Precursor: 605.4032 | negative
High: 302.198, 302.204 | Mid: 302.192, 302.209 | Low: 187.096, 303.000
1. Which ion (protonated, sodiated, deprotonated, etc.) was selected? [2M-H]-
2. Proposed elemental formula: C16H25N5O
3. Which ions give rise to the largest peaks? 302.198 C16H24N5O-
4. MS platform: Bruker timsTOF Pro 2
5. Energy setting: 20/40/60 eV combined
6. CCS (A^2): 255.9
